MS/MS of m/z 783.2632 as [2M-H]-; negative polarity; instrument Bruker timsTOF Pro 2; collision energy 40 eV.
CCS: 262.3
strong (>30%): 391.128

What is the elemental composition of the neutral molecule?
C20H19F3N2O3
Any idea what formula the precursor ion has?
C40H37F6N4O6-
